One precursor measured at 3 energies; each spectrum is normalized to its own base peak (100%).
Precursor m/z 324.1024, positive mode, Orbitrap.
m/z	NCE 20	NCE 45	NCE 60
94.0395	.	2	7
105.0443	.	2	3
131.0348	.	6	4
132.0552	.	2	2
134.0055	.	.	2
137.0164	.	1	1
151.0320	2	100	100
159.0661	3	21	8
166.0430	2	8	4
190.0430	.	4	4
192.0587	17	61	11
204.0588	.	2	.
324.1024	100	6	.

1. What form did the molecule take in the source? [M+H]+
2. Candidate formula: C15H13N7S
3. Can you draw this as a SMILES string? CN(c1ncnc2ccsc12)C1CN(c2nccnc2C#N)C1
